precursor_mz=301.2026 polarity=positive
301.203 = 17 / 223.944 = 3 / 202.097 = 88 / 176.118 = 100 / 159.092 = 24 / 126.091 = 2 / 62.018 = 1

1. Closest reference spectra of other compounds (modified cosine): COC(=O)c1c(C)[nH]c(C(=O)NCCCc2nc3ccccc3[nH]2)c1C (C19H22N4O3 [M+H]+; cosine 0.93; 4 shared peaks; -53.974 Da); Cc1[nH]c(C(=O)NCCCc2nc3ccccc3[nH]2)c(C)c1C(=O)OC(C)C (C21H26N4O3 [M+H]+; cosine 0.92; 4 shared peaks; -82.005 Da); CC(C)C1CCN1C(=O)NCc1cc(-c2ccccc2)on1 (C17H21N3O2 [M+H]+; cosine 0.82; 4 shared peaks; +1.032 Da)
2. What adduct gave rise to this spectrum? [M+H]+
3. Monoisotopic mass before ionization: 300.1950
4. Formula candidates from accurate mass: C9H26ClFN8 (+0.1 ppm), C17H24N4O (+1.0 ppm), C15H29N2O2P (-4.5 ppm); 5 CHNOPSFCl formulas within 5 ppm
5. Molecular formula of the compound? C17H24N4O
6. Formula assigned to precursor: C17H25N4O+
7. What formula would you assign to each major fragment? 202.097 C11H12N3O+; 176.118 C10H14N3+; 159.092 C10H11N2+
8. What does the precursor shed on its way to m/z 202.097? C6H13N
9. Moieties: urea, benzene ring, imidazole
10. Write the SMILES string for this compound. Cc1ccc2c(c1)nc(CNC(=O)NCC1CCCC1)n2C
11. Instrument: Orbitrap ID-X
12. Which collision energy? 20% (normalized)
